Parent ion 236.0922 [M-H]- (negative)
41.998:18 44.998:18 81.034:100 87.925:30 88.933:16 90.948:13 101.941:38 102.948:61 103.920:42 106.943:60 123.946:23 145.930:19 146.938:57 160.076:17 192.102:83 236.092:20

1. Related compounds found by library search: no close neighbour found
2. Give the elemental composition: C12H15NO4
3. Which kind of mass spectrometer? Orbitrap ID-X
4. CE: 30% (normalized)
